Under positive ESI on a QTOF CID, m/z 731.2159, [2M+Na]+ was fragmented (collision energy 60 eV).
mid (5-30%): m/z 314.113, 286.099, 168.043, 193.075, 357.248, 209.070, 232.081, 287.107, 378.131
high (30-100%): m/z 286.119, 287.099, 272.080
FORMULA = C18H18N4O2S
RDBE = 12
GROUPS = amide; benzene ring; pyridine; pyrazole
SMILES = Cc1c(C(=O)Nc2ccccc2CS(C)=O)cnn1-c1ccccn1
